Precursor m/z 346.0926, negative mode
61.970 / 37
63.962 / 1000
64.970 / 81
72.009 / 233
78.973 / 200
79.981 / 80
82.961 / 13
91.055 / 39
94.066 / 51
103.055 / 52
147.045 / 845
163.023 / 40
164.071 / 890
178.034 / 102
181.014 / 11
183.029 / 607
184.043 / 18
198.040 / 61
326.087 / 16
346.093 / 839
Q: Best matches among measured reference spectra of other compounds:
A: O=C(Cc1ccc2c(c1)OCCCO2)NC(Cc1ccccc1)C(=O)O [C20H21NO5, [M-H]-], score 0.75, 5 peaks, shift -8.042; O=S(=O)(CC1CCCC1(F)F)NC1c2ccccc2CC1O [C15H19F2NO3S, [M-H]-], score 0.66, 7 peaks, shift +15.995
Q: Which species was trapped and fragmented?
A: [M-H]-
Q: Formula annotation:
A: C15H19F2NO4S
Q: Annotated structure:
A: O=C(O)C(Cc1ccccc1)NS(=O)(=O)CC1CCCC1(F)F
Q: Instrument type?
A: Orbitrap ID-X, MSn scans merged into one pseudo-MS2
Q: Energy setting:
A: NCE 20/30/40/60 merged
